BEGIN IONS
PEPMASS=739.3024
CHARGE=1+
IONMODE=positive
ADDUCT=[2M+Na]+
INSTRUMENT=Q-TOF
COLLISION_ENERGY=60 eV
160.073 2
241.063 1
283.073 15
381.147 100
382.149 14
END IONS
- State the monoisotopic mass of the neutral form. 358.1562
- Neutral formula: C16H26N2O5S
- Degree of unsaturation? 5
- Proposed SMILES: C1(C(=O)NC)CCS(=O)(=O)C12CN(C(=O)CC1(O)CCCCC1)C2
- So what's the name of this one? 2-[2-(1-hydroxycyclohexyl)acetyl]-N-methyl-5,5-dioxo-5lambda6-thia-2-azaspiro[3.4]octane-8-carboxamide
